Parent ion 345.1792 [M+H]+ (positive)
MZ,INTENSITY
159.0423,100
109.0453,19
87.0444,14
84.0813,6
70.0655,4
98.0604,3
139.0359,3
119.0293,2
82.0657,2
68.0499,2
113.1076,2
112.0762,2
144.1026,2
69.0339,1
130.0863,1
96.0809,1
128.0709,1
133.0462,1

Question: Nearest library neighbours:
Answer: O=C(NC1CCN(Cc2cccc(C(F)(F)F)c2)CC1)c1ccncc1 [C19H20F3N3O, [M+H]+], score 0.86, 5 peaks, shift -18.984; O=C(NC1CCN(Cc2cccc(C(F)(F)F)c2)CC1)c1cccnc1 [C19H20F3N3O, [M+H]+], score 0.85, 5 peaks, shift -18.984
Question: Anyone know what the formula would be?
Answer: C17H23F3N2O2
Question: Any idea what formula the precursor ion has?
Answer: C17H24F3N2O2+
Question: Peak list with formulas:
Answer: 159.0423 C8H6F3+, 109.0453 C7H6F+, 87.0444 C4H7O2+
Question: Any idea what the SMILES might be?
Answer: C(CCN1CCCN(Cc2ccc(C(F)(F)F)cc2)CC1)C(=O)O
Question: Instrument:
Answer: Bruker timsTOF Pro 2
Question: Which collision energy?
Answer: 60 eV
Question: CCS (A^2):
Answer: 177.4
